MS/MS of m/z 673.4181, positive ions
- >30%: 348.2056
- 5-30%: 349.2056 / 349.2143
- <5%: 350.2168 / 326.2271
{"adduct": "[2M+Na]+", "neutral_mass": "325.2154", "formula": "C20H27N3O", "instrument": "Bruker timsTOF Pro 2", "collision_energy": "40 eV", "ccs": "261.7"}
